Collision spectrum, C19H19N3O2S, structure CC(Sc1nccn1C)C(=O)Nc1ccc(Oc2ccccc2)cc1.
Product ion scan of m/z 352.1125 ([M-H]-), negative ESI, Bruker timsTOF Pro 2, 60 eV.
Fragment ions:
97.9948 13 C3H2N2S-
97.9976 6
113.0183 100 C4H5N2S-
134.0261 6 C7H4NO2-
Collision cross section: 190.1
